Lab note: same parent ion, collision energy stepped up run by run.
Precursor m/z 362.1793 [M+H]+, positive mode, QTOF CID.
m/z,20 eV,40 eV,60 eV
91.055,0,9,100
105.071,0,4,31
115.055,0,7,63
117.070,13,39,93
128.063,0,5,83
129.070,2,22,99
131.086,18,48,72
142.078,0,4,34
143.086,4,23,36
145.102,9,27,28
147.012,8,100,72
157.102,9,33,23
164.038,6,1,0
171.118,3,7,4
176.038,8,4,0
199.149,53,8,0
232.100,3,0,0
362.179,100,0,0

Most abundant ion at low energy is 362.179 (C20H28NO3S+); at high energy it is 91.055 (C7H7+).
Write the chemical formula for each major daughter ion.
199.149 C15H19+; 157.102 C12H13+; 147.012 C5H7O3S+; 145.102 C11H13+; 143.086 C11H11+; 142.078 C11H10+; 131.086 C10H11+; 129.070 C10H9+
So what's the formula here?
C20H27NO3S
Any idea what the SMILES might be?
CS(=O)(=O)C1(C(=O)N2CCCC3(CCCCc4ccccc43)C2)CC1
